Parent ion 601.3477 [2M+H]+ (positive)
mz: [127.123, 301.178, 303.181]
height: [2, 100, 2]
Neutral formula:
C15H20N6O
Which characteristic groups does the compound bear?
amide; tertiary amine; piperazine; pyrrolidine; pyrazole
Tentative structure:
n1cc(-c2n[nH]cc2C(=O)N2CCN3CCCC3C2)cn1C
Which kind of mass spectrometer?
Bruker timsTOF Pro 2
Energy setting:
20 eV
CCS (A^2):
242.5
